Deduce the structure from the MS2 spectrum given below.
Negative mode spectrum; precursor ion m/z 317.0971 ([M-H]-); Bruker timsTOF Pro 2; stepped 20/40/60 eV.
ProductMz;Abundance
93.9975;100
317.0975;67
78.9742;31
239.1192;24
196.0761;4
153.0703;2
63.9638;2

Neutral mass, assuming [M-H]-: 317.0971 + 1.0073 = 318.1044 Da.
Of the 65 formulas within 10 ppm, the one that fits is C16H18N2O3S (+1.8 ppm, RDBE 9).
Assigned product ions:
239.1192 C15H15N2O-, loss of CH2O2S
196.0761 C13H10NO-, loss of C3H7NO2S
93.9975 CH4NO2S-, loss of C15H13NO
78.9742 HNO2S-, loss of C16H16NO
Fragment-to-structure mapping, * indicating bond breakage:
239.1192 *NCCNC(=O)c1ccc(-c2ccccc2)cc1
196.0761 *NC(=O)c1ccc(-c2ccccc2)cc1
93.9975 *NS(C)(=O)=O
78.9742 *NS(*)(=O)=O
All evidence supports C16H18N2O3S with the connectivity CS(=O)(=O)NCCNC(=O)c1ccc(-c2ccccc2)cc1.
